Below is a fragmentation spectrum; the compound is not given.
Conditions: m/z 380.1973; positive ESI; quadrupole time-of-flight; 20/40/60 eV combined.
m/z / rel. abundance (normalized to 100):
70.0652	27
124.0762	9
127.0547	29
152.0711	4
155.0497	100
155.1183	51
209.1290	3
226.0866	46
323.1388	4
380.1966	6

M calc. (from [M+H]+): 380.1973 - 1.0073 = 379.1900 Da
Candidates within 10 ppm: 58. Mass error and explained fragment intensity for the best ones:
C22H25N3O3 +1.1 ppm, 99%
C17H26ClN7O +3.4 ppm, 100%
C16H26N7O2P +3.9 ppm, 100%
Fragment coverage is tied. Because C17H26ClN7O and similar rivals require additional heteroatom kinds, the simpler C22H25N3O3 is chosen (+1.1 ppm; RDBE 12).
Diagnostic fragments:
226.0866 C14H12NO2+, loss of C8H14N2O
155.1183 C8H15N2O+, loss of C14H11NO2
155.0497 C11H7O+, loss of C11H19N3O2
127.0547 C10H7+, loss of C12H19N3O3
70.0652 C4H8N+, loss of C18H18N2O3; pyrrolinium (proline/pyrrolidine immonium)
So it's O=C(NCCC(=O)N1CCCC1C(=O)NC1CC1)c1ccc2ccccc2c1, which fits C22H25N3O3.
